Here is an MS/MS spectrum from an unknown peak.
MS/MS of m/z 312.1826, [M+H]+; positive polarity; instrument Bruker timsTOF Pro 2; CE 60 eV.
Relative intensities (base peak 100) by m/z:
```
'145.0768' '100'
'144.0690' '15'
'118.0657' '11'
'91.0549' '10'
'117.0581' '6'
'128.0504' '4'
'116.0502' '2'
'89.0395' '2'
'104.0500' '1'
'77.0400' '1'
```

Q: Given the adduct [M+H]+, what is the neutral mass? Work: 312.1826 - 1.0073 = 311.1753 Da.
Formula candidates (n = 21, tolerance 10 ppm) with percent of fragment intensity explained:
C14H22FN5O2 -1.4 ppm, 97%
C17H21N5O +2.3 ppm, 99%
C15H26N3O2P -3.0 ppm, 97%
C17H29NS2 +3.8 ppm, 20%
C14H25N5OS -8.5 ppm, 97%
Equal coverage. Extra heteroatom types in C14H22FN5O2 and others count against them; C17H21N5O stands (+2.3 ppm, RDBE 10).
Fragment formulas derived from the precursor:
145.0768 C9H9N2+, loss of C8H13N3O
144.0690 C9H8N2+, loss of C8H14N3O
128.0504 C9H6N+, loss of C8H16N4O
91.0549 C7H7+, loss of C10H15N5O; benzyl/tropylium
Assigned: 5-{[(4R)-2-(1H-imidazol-2-yl)-4-methoxypyrrolidin-1-yl]methyl}-1-methyl-1H-1,3-benzodiazole / C17H21N5O / c1(C2CC(OC)CN2Cc2ccc3c(c2)ncn3C)ncc[nH]1
